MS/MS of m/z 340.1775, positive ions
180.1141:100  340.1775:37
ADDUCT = [M+H]+
NEUTRAL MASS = 339.1695
CANDIDATE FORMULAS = C18H21N5O2 (+2.1 ppm), C10H22F5N5O2 (+2.5 ppm), C13H27FN3O4P (-6.2 ppm); 33 CHNOPSFCl formulas within 10 ppm
FORMULA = C18H21N5O2
PRECURSOR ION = C18H22N5O2+
GROUPS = amide; tertiary amine; nitrile; benzene ring; piperidine
SMILES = Cc1noc(C2CCCN(CCC(=O)Nc3ccccc3C#N)C2)n1
NAME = N-(2-cyanophenyl)-3-[3-(3-methyl-1,2,4-oxadiazol-5-yl)piperidin-1-yl]propanamide
INSTRUMENT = Bruker timsTOF Pro 2
COLLISION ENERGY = 20 eV
CCS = 184.0
